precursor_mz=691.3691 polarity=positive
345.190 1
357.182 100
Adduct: [2M+Na]+
Formula: C19H22N6
Instrument: Bruker timsTOF Pro 2
Collision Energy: 20 eV
Ccs: 258.1
